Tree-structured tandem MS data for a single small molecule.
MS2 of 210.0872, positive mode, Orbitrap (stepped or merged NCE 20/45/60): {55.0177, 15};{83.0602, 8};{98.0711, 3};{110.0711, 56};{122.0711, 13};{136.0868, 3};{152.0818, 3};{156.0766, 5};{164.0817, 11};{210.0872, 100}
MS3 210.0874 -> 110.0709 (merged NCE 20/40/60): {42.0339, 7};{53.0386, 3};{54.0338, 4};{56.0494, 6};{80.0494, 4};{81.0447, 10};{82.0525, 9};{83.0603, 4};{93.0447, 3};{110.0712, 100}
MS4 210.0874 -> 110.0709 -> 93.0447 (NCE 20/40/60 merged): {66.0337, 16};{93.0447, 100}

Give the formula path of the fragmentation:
C9H12N3O3+ -(C4H4O3)-> C5H8N3+ -(H3N)-> C5H5N2+
Q: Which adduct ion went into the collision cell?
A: [M+H]+
Q: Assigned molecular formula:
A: C9H11N3O3
Q: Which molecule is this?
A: 2-{2-methyl-5-oxo-4H,5H,6H,7H-pyrazolo[1,5-a]pyrimidin-4-yl}acetic acid
Q: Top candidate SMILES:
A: Cc1cc2n(n1)CCC(=O)N2CC(=O)O
